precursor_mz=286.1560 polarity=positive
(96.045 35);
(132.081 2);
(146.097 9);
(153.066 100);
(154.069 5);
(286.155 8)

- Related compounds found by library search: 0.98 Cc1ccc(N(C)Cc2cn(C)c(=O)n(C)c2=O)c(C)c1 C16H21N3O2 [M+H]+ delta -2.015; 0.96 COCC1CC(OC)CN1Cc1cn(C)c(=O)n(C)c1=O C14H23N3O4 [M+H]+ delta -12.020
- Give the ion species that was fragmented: [M+H]+
- What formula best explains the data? C16H19N3O2
- Inferred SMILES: CC1CN(Cc2cn(C)c(=O)n(C)c2=O)c2ccccc21
- MS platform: Bruker timsTOF Pro 2
- CE: 20/40/60 eV combined
- CCS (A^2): 166.8
